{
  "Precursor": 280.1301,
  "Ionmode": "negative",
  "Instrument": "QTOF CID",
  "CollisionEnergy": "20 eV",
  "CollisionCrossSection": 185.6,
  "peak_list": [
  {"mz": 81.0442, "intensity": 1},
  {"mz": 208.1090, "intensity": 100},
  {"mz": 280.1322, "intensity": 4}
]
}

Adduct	[M-H]-
Formula	C13H19N3O4
Fragments	208.1090 C10H14N3O2-
Smiles	Cn1nccc1C(=O)N(CCC(=O)O)CC1CCCO1
